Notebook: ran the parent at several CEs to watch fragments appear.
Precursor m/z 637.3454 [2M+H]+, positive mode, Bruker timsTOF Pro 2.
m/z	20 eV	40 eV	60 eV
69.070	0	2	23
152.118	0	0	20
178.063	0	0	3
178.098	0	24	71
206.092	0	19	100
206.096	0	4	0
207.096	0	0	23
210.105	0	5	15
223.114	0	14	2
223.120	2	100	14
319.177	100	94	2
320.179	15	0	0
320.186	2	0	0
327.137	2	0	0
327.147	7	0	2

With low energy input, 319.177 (C16H23N4O3+) is the prominent product ion; with high energy input, 206.092 (C10H12N3O2+) is.
{"fragments": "319.177 C16H23N4O3+, 223.120 C10H15N4O2+, 206.092 C10H12N3O2+, 178.098 C9H12N3O+, 152.118 C8H14N3+, 69.070 C5H9+", "formula": "C16H22N4O3", "smiles": "CCn1cc(C#N)c(=O)n(CCCNC(=O)C2CCCC2)c1=O"}
